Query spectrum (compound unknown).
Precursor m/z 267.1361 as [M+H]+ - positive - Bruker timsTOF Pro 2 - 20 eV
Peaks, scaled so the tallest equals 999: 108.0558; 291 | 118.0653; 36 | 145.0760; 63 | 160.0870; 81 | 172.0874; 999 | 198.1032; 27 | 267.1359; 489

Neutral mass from [M+H]+: 267.1361 - 1.0073 = 266.1288 Da.
We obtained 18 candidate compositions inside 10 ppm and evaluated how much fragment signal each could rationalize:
C11H15FN6O -1.2 ppm, 100%
C13H18F4O -2.1 ppm, 69%
C14H14N6 +3.1 ppm, 100%
C8H16F2N6O2 -5.5 ppm, 76%
C11H18N6S -9.6 ppm, 98%
Equal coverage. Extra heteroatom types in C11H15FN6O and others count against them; C14H14N6 stands (+3.1 ppm, RDBE 11).
Peak-by-peak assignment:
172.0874 C10H10N3+, loss of C4H5N3
160.0870 C9H10N3+, loss of C5H5N3
118.0653 C8H8N+, loss of C6H7N5
108.0558 C5H6N3+, loss of C9H9N3
Note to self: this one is c1(CNc2ncccn2)ccc(-n2cncn2)c(C)c1, C14H14N6.
